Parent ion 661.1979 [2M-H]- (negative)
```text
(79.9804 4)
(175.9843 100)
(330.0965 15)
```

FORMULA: C13H21N3O3S2
FRAGMENTS: 175.9843 C5H6NO2S2-, 79.9804 H2NO2S-
RDBE: 5
GROUPS: amide, primary amine, sulfonamide, piperidine, thiophene
SMILES: C1CC(C)C(CN)N(C(=O)c2cc(S(N)(=O)=O)c(C)s2)C1
INSTRUMENT: Bruker timsTOF Pro 2
COLLISION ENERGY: 60 eV
CCS: 247.0
